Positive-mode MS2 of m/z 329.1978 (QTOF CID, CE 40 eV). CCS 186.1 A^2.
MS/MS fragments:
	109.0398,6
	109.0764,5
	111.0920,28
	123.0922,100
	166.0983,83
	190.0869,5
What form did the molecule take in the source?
[M+H]+
Write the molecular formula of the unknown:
C18H24N4O2
Structure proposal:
Cc1nn(C)c(C)c1CNC(=O)N1CCOC(c2ccccc2)C1
